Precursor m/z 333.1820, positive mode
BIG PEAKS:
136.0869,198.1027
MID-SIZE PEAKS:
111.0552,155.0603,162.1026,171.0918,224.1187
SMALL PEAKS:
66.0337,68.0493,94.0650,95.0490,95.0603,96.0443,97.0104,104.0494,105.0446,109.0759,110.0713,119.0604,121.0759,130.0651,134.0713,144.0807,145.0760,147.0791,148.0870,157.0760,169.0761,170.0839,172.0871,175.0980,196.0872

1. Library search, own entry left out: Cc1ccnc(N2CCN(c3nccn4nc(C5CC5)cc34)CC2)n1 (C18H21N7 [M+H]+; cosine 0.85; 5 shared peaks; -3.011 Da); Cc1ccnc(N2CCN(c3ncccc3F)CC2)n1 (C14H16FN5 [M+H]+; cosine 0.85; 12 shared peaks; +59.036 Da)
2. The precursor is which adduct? [M+H]+
3. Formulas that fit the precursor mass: C19H20N6 (-0.7 ppm), C11H24N8O2S (+1.3 ppm), C21H23F3 (-1.4 ppm), C18H24N2O4 (+3.4 ppm), C18H24F4O (-4.8 ppm); 18 CHNOPSFCl formulas within 5 ppm
4. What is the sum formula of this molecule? C19H20N6
5. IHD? 13
6. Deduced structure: Cc1ccnc(N2CCN(c3ccc(-c4ccccc4)nn3)CC2)n1
7. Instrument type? Orbitrap ID-X
8. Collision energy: 60% (normalized)
